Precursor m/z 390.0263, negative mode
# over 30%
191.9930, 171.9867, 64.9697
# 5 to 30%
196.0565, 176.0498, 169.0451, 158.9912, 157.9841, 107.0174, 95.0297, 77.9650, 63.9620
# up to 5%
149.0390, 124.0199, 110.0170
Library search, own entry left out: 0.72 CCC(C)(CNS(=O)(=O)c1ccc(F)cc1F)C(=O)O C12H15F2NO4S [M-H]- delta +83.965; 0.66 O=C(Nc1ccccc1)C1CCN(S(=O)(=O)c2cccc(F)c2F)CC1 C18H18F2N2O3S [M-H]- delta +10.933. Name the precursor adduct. [M+HCOO]-. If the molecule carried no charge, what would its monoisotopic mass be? 345.0283. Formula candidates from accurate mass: C11H15Cl2F2N3OS (0.0 ppm), C14H10F3NO4S (-0.5 ppm), C15H3F4N5O (+2.1 ppm), C14H8ClF4N3O (-3.2 ppm), C12H16Cl2F2NO2P (+5.0 ppm); 54 CHNOPSFCl formulas within 5 ppm. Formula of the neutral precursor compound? C14H10F3NO4S. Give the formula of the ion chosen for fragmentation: C15H11F3NO6S-. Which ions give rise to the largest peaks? 95.0297 C6H4F-, 77.9650 NO2S-, 64.9697 HO2S-. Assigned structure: O=C(O)c1ccc(F)c(CNS(=O)(=O)c2ccc(F)cc2F)c1. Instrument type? Orbitrap ID-X. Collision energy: 60% (normalized).
